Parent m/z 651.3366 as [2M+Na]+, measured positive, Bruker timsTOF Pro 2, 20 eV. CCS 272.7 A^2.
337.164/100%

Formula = C17H22N4O2
